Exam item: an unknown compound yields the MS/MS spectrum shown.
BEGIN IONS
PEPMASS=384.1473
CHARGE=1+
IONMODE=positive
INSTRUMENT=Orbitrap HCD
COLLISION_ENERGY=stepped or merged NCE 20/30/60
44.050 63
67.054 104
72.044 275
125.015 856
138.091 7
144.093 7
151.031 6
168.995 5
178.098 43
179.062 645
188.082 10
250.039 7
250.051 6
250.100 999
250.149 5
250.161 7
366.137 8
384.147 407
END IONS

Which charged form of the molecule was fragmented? [M+H]+. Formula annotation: C21H22ClN3O2. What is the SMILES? c1ccc(-c2cnn(CCNC(=O)C3(c4ccc(Cl)cc4)CCCC3)c2)o1.
